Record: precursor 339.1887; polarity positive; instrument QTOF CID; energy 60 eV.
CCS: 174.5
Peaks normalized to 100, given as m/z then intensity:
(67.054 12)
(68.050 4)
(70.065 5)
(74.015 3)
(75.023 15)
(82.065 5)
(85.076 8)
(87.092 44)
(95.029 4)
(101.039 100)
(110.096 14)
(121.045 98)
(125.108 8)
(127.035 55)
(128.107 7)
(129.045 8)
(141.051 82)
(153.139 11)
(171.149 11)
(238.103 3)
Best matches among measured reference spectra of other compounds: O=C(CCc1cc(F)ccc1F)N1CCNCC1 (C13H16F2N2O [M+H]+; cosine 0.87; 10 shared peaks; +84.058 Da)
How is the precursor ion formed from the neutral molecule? [M+H]+
Exact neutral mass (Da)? 338.1806
Molecular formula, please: C18H24F2N2O2
Which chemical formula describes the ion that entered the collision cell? C18H25F2N2O2+
Suggested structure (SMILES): c1cc(F)cc(CCC(=O)N2CCN(C3CCCC3O)CC2)c1F
